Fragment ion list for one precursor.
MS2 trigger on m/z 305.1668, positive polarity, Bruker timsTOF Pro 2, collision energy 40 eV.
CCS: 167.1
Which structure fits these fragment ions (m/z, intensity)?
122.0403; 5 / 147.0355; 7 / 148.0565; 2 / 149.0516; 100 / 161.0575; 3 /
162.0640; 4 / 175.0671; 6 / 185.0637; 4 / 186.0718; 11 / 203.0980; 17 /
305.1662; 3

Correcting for [M+H]+, the parent compound comes out at 305.1668 - 1.0073 = 304.1595 Da.
Candidates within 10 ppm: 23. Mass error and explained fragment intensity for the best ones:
C18H25O2P +1.0 ppm, 81%
C8H23F2N6O2P +2.3 ppm, 23%
C17H21FN2O2 +2.7 ppm, 96%
C10H18F2N8O +7.8 ppm, 24%
C12H24N4O3S +8.6 ppm, 32%
With C17H21FN2O2, the peak at m/z 186.0718 becomes C12H9FN+; with C18H25O2P it stays unassigned.
Formula C17H21FN2O2 matches the most product ion signal (+2.7 ppm, 8 rings plus double bonds).
Fragments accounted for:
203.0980 C12H12FN2+, loss of C5H10O2
186.0718 C12H9FN+, loss of C5H13NO2
185.0637 C12H8FN+, loss of C5H14NO2
175.0671 C10H8FN2+, loss of C7H14O2
149.0516 C8H6FN2+, loss of C9H16O2
147.0355 C8H4FN2+, loss of C9H18O2
122.0403 C7H5FN+, loss of C10H17NO2
Bond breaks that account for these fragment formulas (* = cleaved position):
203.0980 *C1CCN(c2ccc(F)cc2C#N)CC1
122.0403 *c1ccc(F)cc1C#N
Verdict: O1CCC(COC2CCN(c3ccc(F)cc3C#N)CC2)C1 (formula C17H21FN2O2).
